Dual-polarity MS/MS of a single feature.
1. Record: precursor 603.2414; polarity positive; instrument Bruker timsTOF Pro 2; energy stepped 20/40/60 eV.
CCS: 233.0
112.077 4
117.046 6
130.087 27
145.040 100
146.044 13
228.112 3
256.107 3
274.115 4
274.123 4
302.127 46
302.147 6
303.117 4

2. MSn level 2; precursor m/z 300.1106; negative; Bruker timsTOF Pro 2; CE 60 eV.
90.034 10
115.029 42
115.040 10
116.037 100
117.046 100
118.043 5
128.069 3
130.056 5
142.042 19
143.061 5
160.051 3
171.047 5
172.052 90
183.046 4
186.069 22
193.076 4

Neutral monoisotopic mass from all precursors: 301.1171 from 603.2414 as [2M+H]+, 301.1179 from 300.1106 as [M-H]-.
formula	C14H15N5O3
fragments	from the [M-H]- precursor, 116.037 C4H6NO3-, 90.034 C6H4N-
smiles	O=C(O)C1CCCN(C(=O)c2ccc(-n3cnnn3)cc2)C1
